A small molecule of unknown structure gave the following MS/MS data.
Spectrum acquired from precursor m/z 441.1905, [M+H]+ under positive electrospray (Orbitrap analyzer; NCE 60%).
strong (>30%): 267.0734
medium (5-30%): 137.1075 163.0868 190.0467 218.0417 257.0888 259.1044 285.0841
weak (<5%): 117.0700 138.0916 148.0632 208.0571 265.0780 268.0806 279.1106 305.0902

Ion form [M+H]+; neutral M computed as 441.1905 - 1.0073 = 440.1832.
Formula: C24H23F3N4O, +1.9 ppm, RDBE 14 (one of 94 candidates at 5 ppm).
Main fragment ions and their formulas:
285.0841 C16H11F2N2O+, loss of C8H13FN2
267.0734 C16H9F2N2+, loss of C8H15FN2O
259.1044 C15H13F2N2+, loss of C9H11FN2O
257.0888 C15H11F2N2+, loss of C9H13FN2O
218.0417 C12H6F2NO+, loss of C12H18FN3
190.0467 C11H6F2N+, loss of C13H18FN3O
163.0868 C9H11N2O+, loss of C15H13F3N2
148.0632 C8H8N2O+, loss of C16H16F3N2
137.1075 C8H13N2+, loss of C16H11F3N2O
Fragment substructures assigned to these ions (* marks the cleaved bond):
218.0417 *C(=O)c1c(-c2cc(F)ccc2F)ccnc1*
190.0467 *c1nccc(-c2cc(F)ccc2F)c1*
163.0868 *C(=O)Nc1ccc(C(C)C)nc1
137.1075 *Nc1ccc(C(C)C)nc1
Identification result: Nav1.1 activator 1 (C24H23F3N4O) with SMILES CC(C)c1ccc(NC(=O)c2c(-c3cc(F)ccc3F)ccnc2N2CCC(F)C2)cn1.
